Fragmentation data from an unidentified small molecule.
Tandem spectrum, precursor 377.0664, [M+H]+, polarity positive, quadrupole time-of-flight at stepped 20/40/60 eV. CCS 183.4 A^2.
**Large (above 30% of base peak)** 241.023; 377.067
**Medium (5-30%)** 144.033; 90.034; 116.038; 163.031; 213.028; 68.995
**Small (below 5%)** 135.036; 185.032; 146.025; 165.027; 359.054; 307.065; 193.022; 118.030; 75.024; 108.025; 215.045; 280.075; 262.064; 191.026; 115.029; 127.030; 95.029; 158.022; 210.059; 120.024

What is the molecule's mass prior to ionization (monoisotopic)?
376.0583
Ion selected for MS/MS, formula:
C17H9F4N4O2+
Can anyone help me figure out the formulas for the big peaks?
241.023 C10H4F3N2O2+, 185.032 C8H4F3N2+, 135.036 C7H4FN2+, 90.034 C6H4N+, 68.995 CF3+
What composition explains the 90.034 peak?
C6H4N+
For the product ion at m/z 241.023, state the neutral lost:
C7H5FN2
Candidate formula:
C17H8F4N4O2
RDB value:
14
Which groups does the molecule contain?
amide; nitrile; benzene ring; trifluoromethyl; aryl fluoride
Which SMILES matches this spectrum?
N#Cc1c(F)cccc1NC(=O)c1ccc(-c2noc(C(F)(F)F)n2)cc1
